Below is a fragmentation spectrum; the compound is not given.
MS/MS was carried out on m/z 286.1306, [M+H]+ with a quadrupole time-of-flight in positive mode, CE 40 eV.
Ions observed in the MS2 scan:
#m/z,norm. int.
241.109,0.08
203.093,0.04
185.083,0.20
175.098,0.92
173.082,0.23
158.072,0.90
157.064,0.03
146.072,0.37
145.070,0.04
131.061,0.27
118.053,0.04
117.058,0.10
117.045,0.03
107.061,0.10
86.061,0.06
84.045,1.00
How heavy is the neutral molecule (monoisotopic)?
285.1226
Neutral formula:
C14H15N5O2
Anyone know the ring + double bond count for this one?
10
Any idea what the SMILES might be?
O=C1CCC(C(=O)NCc2ccnc(-n3cccn3)c2)N1
